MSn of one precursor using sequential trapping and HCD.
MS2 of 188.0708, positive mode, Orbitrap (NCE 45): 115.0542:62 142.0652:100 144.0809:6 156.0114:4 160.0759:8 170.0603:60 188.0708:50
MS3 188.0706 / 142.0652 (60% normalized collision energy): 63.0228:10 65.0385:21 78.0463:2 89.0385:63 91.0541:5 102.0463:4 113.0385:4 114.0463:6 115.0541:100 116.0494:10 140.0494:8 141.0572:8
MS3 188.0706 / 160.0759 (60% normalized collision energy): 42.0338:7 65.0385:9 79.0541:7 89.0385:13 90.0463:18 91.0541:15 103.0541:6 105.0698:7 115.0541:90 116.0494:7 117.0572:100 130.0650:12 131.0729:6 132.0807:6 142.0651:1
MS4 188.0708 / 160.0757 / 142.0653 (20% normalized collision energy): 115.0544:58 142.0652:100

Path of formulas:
C11H10NO2+, minus CH2O2 gives C10H8N+
C11H10NO2+, minus CO gives C10H10NO+, minus H2O gives C10H8N+
{"adduct": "[M+H]+", "formula": "C11H9NO2", "name": "2-methylquinoline-8-carboxylic Acid", "smiles": "Cc1ccc2cccc(C(=O)O)c2n1"}
